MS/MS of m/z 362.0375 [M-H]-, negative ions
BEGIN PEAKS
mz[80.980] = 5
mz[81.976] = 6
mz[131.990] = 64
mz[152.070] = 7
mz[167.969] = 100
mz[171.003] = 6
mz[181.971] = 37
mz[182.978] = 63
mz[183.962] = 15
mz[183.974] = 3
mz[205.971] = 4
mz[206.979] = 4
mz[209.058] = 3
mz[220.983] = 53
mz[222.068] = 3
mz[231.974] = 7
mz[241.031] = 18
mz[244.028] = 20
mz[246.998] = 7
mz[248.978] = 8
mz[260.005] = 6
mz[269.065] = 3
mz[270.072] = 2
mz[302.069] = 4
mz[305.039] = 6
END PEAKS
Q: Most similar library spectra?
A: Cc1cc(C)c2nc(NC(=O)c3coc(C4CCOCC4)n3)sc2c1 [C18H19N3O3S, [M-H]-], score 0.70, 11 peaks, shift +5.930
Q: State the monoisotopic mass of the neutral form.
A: 363.0444
Q: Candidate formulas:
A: C16H14ClN3O3S (+0.9 ppm), C12H13NO12 (+2.8 ppm), C21H11ClFNO2 (-4.0 ppm), C15H19Cl2NO3S (-4.1 ppm), C11H18Cl2F2N3O2P (-9.4 ppm); 138 CHNOPSFCl formulas within 10 ppm
Q: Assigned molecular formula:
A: C16H14ClN3O3S
Q: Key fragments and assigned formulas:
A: 182.978 C7H4ClN2S-; 167.969 C7H3ClNS-; 131.990 C7H2NS-
Q: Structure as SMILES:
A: O=C(Nc1nc2ccc(Cl)cc2s1)c1coc(C2CCOCC2)n1
Q: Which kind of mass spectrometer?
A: Bruker timsTOF Pro 2
Q: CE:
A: 60 eV
Q: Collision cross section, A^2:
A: 192.3
